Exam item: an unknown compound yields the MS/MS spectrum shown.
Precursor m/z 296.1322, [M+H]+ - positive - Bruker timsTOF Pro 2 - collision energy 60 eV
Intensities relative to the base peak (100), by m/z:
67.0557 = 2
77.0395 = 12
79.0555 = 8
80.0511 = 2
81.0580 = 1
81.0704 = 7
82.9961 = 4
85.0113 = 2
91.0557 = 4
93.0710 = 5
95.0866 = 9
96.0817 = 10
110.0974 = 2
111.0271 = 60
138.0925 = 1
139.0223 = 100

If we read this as [M+H]+, the neutral should be 296.1322 - 1.0073 = 295.1249 Da.
Formula: C15H21NO3S, +2.4 ppm, RDBE 6 (one of 21 candidates at 10 ppm).
Assigned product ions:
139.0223 C7H7OS+, loss of C8H15NO2
111.0271 C6H7S+, loss of C9H15NO3
96.0817 C6H10N+, loss of C9H12O3S
95.0866 C7H11+, loss of C8H11NO3S
81.0704 C6H9+, loss of C9H13NO3S
79.0555 C6H7+, loss of C9H15NO3S
77.0395 C6H5+, loss of C9H17NO3S
Fragments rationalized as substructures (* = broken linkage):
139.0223 *C(=O)c1csc(C)c1C
111.0271 *c1csc(C)c1C
96.0817 *CC1CCCN(*)C1
The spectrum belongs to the C15H21NO3S compound Cc1scc(C(=O)N2CCCC(CCC(=O)O)C2)c1C.
Stereo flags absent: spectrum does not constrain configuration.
